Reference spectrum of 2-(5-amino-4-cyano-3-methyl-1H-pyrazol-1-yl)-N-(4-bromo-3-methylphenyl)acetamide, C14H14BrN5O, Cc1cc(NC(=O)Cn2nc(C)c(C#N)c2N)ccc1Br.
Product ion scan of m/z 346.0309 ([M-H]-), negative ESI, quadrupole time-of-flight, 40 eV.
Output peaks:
+++, > 30 %	161.047, 120.020, 78.919
++, 5–30 %	65.015, 121.052, 183.976
+, ≤ 5 %	133.053, 135.069, 106.041, 131.036, 134.036
Collision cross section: 177.3
